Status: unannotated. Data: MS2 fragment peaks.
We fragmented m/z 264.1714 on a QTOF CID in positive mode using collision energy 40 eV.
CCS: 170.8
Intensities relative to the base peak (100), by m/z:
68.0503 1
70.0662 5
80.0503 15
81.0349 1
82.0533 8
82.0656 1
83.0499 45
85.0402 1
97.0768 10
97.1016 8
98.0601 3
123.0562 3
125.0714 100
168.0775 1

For [M+H]+ the neutral molecule weighs 264.1714 - 1.0073 = 263.1641.
Filtering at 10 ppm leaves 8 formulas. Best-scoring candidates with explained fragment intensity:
C7H21N9S +0.2 ppm, 78%
C14H21N3O2 +2.8 ppm, 100%
C12H26NO3P -3.4 ppm, 82%
C7H18FN9O +8.7 ppm, 98%
Peak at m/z 168.0775: consistent with C7H10N3O2+ from C14H21N3O2, impossible for C7H18FN9O.
Given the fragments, C14H21N3O2 is the most plausible formula (+2.8 ppm; RDBE 6).
The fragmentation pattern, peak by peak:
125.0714 C6H9N2O+, loss of C8H13NO
123.0562 C6H7N2O+, loss of C8H15NO
97.1016 C7H13+, loss of C7H9N3O2
97.0768 C5H9N2+, loss of C9H13NO2
83.0499 C5H7O+, loss of C9H15N3O
82.0533 C4H6N2+, loss of C10H16NO2
80.0503 C5H6N+, loss of C9H16N2O2
70.0662 C4H8N+, loss of C10H14N2O2
Result: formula C14H21N3O2, SMILES CC1(c2nnc(C(=O)NCC3(C)CCCC3)o2)CC1
